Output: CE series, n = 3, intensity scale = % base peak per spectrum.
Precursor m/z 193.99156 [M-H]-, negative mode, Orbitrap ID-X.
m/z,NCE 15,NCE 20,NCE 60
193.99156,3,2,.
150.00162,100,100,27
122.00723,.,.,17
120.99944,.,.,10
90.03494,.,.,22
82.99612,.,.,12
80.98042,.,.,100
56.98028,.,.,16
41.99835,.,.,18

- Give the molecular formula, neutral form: C8H5NO3S
- Report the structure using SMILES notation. O=C(O)c1cc2cc[nH]c(=O)c2s1
